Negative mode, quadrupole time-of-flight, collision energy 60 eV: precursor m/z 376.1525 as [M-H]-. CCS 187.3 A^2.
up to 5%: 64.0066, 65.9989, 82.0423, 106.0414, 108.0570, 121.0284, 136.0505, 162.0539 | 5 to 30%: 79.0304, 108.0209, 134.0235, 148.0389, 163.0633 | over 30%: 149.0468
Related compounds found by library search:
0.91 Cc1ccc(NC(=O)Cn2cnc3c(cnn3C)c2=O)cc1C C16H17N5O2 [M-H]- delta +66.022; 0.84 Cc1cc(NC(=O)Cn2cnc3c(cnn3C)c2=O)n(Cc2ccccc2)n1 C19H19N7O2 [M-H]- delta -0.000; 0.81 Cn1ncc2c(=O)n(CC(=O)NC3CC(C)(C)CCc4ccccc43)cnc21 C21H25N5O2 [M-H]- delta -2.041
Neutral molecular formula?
C19H19N7O2
Determine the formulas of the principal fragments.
163.0633 C7H7N4O-; 149.0468 C6H5N4O-; 108.0209 C4H2N3O-
Give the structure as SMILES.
Cn1ncc2c(=O)n(CC(=O)Nc3ccnn3CCc3ccccc3)cnc21
